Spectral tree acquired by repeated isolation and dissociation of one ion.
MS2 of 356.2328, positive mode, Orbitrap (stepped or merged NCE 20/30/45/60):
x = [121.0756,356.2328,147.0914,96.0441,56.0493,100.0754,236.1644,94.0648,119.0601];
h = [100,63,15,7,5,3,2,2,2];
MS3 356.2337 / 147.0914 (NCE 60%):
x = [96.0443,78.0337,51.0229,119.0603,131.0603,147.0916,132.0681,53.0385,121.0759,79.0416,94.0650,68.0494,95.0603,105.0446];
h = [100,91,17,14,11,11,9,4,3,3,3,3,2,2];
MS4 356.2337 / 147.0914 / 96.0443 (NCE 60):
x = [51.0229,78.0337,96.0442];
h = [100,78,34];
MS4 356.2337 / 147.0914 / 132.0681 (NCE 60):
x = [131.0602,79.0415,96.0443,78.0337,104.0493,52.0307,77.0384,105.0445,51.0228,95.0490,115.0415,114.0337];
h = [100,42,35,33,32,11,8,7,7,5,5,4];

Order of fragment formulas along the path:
C21H30N3O2+, minus C12H19NO2 gives C9H11N2+, minus CH3 gives C8H8N2+
1. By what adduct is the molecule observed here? [M+H]+
2. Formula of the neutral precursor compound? C21H29N3O2
3. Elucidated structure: c1(CCC)ccc(OCC(O)CN2CCN(c3ccccn3)CC2)cc1
